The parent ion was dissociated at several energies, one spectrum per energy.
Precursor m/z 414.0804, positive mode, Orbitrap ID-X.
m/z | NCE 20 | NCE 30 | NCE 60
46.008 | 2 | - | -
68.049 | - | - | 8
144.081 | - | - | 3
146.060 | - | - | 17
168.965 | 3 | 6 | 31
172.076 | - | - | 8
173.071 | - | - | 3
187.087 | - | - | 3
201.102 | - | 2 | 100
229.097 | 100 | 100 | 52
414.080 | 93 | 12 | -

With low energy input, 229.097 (C13H13N2O2+) is the prominent product ion; with high energy input, 201.102 (C12H13N2O+) is.
1. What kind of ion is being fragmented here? [M+H]+
2. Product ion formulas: 229.097 C13H13N2O2+, 201.102 C12H13N2O+, 168.965 C7H6Br+, 146.060 C9H8NO+
3. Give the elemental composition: C20H20BrN3O2
4. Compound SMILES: Cc1cccc2c(=O)n(C)c(CCC(=O)NCc3ccc(Br)cc3)nc12
5. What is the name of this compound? N-[(4-BROMOPHENYL)METHYL]-3-(3,8-DIMETHYL-4-OXO-3,4-DIHYDROQUINAZOLIN-2-YL)PROPANAMIDE
